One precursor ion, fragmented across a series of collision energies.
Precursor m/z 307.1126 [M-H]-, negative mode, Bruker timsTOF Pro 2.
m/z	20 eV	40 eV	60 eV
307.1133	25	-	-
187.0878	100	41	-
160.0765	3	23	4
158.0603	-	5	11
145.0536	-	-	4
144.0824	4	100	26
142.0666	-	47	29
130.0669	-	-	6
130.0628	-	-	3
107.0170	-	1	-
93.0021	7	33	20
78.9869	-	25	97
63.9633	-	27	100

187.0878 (C11H11N2O-) rules the low-energy spectrum, and 63.9633 (O2S-) rules the high-energy one.
formula: C15H20N2O3S
smiles: CCS(=O)(=O)CCNC(=O)Cc1c[nH]c2cc(C)ccc12
name: N-[2-(ethanesulfonyl)ethyl]-2-(6-methyl-1H-indol-3-yl)acetamide
